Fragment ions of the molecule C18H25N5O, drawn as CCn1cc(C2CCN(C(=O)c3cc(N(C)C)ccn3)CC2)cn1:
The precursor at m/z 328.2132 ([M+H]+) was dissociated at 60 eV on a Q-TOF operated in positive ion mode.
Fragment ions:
#m/z,I
77.0389,5
78.0344,3
79.0421,24
80.0372,4
80.0497,13
81.0576,13
92.0499,12
93.0450,3
93.0577,16
94.0655,22
95.0606,11
104.0499,6
105.0451,7
106.0531,45
119.0608,5
121.0765,100
